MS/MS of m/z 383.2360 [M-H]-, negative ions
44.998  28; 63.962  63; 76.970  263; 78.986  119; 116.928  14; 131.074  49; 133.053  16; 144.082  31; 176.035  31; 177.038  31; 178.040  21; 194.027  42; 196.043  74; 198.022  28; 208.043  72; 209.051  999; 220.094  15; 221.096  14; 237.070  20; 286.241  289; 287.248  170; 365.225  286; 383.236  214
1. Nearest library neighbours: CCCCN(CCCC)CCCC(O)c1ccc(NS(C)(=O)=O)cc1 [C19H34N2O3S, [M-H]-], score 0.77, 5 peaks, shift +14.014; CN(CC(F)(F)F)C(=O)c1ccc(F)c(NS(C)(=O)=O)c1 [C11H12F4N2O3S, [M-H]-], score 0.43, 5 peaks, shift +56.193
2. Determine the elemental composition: C20H36N2O3S
3. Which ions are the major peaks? 365.225 C20H33N2O2S-, 287.248 C19H31N2-, 209.051 C10H11NO2S-, 208.043 C10H10NO2S-, 196.043 C9H10NO2S-, 78.986 CH3O2S-, 76.970 CHO2S-, 63.962 O2S-
4. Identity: Ibutilide
5. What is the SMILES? CCCCCCCN(CC)CCCC(O)c1ccc(NS(C)(=O)=O)cc1
6. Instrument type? Orbitrap ID-X
7. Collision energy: NCE 45%
